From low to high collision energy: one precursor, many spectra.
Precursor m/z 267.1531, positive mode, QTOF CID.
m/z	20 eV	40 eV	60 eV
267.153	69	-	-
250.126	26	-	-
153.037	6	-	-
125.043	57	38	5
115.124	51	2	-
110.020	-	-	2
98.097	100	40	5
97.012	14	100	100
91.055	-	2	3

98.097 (C6H12N+) dominates at low energy and 97.012 (C5H5S+) at high energy.
What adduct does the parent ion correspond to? [M+H]+. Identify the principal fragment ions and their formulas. 250.126 C14H20NOS+; 125.043 C7H9S+; 115.124 C6H15N2+; 98.097 C6H12N+; 97.012 C5H5S+. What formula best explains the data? C14H22N2OS. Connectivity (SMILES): CC(Cc1cccs1)C(=O)N1CCC(N)CC1C.
